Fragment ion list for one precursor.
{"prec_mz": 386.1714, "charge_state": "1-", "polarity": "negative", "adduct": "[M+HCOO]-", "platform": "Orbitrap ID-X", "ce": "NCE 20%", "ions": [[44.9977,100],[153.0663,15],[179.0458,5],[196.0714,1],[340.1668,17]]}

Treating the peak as [M+HCOO]- leaves a neutral of 386.1714 - 44.9982 = 341.1732 Da.
Mass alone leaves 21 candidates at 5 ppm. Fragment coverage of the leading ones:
C9H21F2N9O3 -1.0 ppm, 97%
C17H25F2N3S -1.5 ppm, 100%
C19H23N3O3 -2.2 ppm, 100%
C10H25FN7O3P -2.5 ppm, 97%
C12H23N9OS -4.2 ppm, 100%
Result: C19H23N3O3 (-2.2 ppm, RDBE 10). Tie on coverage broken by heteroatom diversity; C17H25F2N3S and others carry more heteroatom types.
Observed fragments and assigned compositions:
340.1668 C19H22N3O3-, loss of formic acid from the adduct (CH2O2)
179.0458 C8H7N2O3-, loss of C12H17NO2
153.0663 C7H9N2O2-, loss of C13H15NO3
Substructure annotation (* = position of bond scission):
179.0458 *C(=O)NCCNC(=O)c1ccco1
153.0663 *NCCNC(=O)c1ccco1
On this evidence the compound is 2-benzyl-N-{2-[(furan-2-yl)formamido]ethyl}pyrrolidine-1-carboxamide (C19H23N3O3), SMILES c1ccccc1CC1CCCN1C(=O)NCCNC(=O)c1ccco1.
